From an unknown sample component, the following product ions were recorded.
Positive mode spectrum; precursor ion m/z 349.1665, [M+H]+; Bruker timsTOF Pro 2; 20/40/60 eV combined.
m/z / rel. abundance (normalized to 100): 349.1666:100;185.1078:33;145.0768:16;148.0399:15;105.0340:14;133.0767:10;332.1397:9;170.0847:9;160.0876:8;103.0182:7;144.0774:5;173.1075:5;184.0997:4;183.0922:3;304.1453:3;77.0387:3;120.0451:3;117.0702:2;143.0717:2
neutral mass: 348.1586
precursor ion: C20H21N4O2+
fragments: 185.1078 C12H13N2+, 148.0399 C8H6NO2+, 145.0768 C9H9N2+
diagnostic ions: 105.0340 = benzoyl
formula: C20H20N4O2
rdbe: 13
groups: amide; benzene ring; imidazole
smiles: Cc1nc2cc(CNC(=O)c3ccc(C(N)=O)cc3)ccc2n1C1CC1
